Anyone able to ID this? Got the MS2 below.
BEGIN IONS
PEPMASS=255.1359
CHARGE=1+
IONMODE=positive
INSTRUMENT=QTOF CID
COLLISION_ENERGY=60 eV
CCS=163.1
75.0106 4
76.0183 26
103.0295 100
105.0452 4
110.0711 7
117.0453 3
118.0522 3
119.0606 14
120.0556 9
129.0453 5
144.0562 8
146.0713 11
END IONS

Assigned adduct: [M+H]+. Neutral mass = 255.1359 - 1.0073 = 254.1286 Da.
Searched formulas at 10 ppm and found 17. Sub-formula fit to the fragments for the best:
C10H15FN6O -2.0 ppm, 94%
C13H14N6 +2.5 ppm, 100%
C12H19ClN4 -4.7 ppm, 35%
C7H16F2N6O2 -6.5 ppm, 9%
C12H18N2O4 +7.7 ppm, 26%
Preferred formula C13H14N6 -- +2.5 ppm, RDBE 10, strongest fragment support.
Diagnostic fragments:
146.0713 C8H8N3+, loss of C5H7N3
144.0562 C8H6N3+, loss of C5H9N3
120.0556 C6H6N3+, loss of C7H9N3
119.0606 C7H7N2+, loss of C6H8N4
110.0711 C5H8N3+, loss of C8H7N3
103.0295 C6H3N2+, loss of C7H12N4
76.0183 C5H2N+, loss of C8H13N5
On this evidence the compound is 6-{3-ethyl-5H,6H,7H,8H-[1,2,4]triazolo[4,3-a]pyrazin-7-yl}pyridine-3-carbonitrile (C13H14N6), SMILES CCc1nnc2n1CCN(c1ccc(C#N)cn1)C2.
